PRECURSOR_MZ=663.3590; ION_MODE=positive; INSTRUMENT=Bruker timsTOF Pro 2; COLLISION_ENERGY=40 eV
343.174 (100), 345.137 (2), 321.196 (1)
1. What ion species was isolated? [2M+Na]+
2. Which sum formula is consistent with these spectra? C16H24N4O3
3. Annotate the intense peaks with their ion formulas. 343.174 C16H24N4NaO3+
